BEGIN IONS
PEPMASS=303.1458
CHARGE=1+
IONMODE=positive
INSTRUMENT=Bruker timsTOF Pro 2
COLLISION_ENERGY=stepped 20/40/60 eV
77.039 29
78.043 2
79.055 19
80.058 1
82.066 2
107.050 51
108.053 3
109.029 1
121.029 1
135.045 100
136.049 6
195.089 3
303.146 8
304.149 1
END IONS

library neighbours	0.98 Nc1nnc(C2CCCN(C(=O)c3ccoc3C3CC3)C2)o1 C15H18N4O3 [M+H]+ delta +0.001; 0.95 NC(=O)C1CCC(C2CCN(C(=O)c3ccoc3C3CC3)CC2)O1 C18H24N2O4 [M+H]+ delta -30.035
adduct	[M+H]+
formula	C15H18N4O3
fragments	135.045 C8H7O2+, 107.050 C7H7O+, 77.039 C6H5+
smiles	C1N(C(=O)c2ccoc2C2CC2)CCC1(O)Cn1ccnn1
